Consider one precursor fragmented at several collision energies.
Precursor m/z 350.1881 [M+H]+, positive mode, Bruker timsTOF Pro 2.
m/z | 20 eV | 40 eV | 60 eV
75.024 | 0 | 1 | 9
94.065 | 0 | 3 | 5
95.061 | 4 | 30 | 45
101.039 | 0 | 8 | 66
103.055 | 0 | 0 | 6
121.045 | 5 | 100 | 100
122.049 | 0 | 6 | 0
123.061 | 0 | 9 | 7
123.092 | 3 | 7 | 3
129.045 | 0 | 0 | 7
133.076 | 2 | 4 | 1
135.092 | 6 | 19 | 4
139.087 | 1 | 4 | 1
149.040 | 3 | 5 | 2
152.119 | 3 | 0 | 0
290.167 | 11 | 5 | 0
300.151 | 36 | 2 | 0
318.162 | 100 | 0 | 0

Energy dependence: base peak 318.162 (C17H21FN3O2+) at low CE -> 121.045 (C8H6F+) at high CE.
{"fragments": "318.162 C17H21FN3O2+, 300.151 C17H19FN3O+, 290.167 C16H21FN3O+, 135.092 C8H11N2+, 121.045 C8H6F+, 95.061 C5H7N2+", "formula": "C18H24FN3O3", "smiles": "C(CO)(CNC(=O)C(C)(OC)c1ccccc1F)Cc1cnn(C)c1"}
